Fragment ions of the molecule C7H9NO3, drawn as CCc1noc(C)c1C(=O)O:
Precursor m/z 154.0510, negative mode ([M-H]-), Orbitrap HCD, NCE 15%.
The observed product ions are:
# >30%
110.0609 [C6H8NO-]
# 5-30%
82.0295 [C4H4NO-],92.0503 [C6H6N-],154.0507 [C7H8NO3-]
# <5%
55.0186
